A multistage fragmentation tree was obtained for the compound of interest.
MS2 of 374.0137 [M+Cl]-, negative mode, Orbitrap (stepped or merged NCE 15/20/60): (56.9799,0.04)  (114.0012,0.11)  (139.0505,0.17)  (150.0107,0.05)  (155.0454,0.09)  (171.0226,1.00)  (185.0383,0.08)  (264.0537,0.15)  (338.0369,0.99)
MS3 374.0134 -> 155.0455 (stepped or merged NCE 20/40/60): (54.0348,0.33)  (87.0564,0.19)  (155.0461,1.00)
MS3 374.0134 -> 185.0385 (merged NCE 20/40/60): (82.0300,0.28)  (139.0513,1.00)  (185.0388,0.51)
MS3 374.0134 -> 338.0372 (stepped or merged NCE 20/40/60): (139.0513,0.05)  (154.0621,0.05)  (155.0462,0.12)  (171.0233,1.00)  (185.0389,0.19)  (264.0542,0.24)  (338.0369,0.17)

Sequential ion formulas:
C14H14Cl2N3O3S- -(C7H5Cl2NO)-> C7H9N2O2S-
C14H14Cl2N3O3S- -(ClH)-> C14H13ClN3O3S-
- What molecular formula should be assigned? C14H14ClN3O3S
- Best-matching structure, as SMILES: Cn1c(SCC(=O)Nc2ccc(Cl)cc2)cc(=O)n(C)c1=O
